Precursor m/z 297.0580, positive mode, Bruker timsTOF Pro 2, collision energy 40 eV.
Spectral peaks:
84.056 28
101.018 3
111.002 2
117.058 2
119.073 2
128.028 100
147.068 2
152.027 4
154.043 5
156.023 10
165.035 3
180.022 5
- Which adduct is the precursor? [M+H]+
- Assign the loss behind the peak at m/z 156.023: C7H8ClN
- Identify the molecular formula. C12H13ClN4OS
- SMILES: Cc1ccc(Cl)cc1NC(=O)CSc1ncnn1C
